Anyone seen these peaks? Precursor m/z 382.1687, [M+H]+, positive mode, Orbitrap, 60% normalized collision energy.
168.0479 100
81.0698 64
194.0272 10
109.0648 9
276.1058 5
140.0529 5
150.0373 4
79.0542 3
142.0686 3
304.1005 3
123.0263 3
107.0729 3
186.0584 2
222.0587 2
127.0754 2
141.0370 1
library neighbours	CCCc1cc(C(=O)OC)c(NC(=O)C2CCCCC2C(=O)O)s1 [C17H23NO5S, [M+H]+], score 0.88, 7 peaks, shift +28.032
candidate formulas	C19H27NO5S (+1.1 ppm), C14H28ClF4N3S (-3.8 ppm), C14H27F4NO4S (+4.5 ppm), C20H28FNOS2 (+4.7 ppm); 37 CHNOPSFCl formulas within 5 ppm
formula	C19H27NO5S
precursor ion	C19H28NO5S+
smiles	CCc1c(C)sc(NC(=O)C2CCCCC2C(=O)O)c1C(=O)OC(C)C
